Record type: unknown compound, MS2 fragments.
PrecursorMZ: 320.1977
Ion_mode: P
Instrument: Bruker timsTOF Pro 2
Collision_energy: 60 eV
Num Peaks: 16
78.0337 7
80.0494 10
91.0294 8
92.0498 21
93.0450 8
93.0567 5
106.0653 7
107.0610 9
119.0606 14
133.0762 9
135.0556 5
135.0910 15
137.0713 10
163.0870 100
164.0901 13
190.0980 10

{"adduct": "[M+H]+", "formula": "C17H25N3O3", "smiles": "CC1(CNC(=O)c2cc(N3CCOCC3)ccn2)CCCCO1", "name": "N-[(2-methyloxan-2-yl)methyl]-4-(morpholin-4-yl)pyridine-2-carboxamide"}
